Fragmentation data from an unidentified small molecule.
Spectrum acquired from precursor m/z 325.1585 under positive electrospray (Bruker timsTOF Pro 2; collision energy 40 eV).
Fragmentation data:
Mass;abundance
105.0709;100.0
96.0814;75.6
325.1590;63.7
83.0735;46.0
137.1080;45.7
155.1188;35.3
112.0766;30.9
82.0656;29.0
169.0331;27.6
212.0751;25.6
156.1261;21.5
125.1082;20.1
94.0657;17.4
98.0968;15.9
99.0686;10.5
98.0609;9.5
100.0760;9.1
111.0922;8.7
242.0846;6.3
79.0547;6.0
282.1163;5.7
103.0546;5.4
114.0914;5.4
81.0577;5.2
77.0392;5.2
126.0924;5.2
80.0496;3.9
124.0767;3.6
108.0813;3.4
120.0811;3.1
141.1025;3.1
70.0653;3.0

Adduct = [M+H]+
Formula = C16H24N2O3S
Smiles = C12CCN(C)CC1N(S(=O)(=O)c1ccc(C)cc1C)CCO2
